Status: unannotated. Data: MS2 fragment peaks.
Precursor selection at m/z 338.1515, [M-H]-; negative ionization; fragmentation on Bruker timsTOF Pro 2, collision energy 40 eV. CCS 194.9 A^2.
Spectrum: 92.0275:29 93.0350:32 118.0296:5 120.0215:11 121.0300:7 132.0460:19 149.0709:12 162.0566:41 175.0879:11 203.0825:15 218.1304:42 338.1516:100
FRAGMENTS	218.1304 C12H16N3O-, 162.0566 C9H8NO2-, 93.0350 C6H5O-
FORMULA	C19H21N3O3
SMILES	C1CN(C(=O)c2cc(CC)ccn2)CCN1C(=O)c1ccc(O)cc1
NAME	4-[4-(4-ethylpyridine-2-carbonyl)piperazine-1-carbonyl]phenol
